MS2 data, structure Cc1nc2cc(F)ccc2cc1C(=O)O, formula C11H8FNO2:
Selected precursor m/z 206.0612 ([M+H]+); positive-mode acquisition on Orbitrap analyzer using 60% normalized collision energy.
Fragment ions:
faint (up to 5%) | 206.062 [C11H9FNO2+], 188.051 [C11H7FNO+], 159.048 [C10H6FN+], 115.054
moderate (5 to 30%) | 164.051 [C9H7FNO+], 162.071 [C10H9FN+], 161.064 [C10H8FN+], 146.040 [C9H5FN+], 140.050 [C10H6N+], 134.040
intense (over 30%) | 160.056 [C10H7FN+], 133.045
